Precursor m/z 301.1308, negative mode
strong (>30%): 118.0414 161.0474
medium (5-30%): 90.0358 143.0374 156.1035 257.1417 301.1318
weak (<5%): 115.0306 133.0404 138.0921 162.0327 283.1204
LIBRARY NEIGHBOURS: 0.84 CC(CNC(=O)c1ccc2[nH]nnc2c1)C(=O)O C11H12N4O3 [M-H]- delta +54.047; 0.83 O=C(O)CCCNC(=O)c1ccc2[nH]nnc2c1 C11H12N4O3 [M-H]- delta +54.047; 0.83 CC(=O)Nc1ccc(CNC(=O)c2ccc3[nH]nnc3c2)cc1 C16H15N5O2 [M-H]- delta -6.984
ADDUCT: [M-H]-
CANDIDATE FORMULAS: C7H20ClFN8O2 (-0.3 ppm), C15H18N4O3 (+0.6 ppm), C10H21F3N4OS (-2.5 ppm), C9H20F2N4O5 (-6.9 ppm); 34 CHNOPSFCl formulas within 10 ppm
FORMULA: C15H18N4O3
PRECURSOR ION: C15H17N4O3-
RDBE: 9
GROUPS: carboxylic acid, amide, benzene ring
SMILES: CC1(NC(=O)c2ccc3[nH]nnc3c2)CCCCC1C(=O)O
INSTRUMENT: Bruker timsTOF Pro 2
COLLISION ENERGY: 40 eV
CCS: 174.4
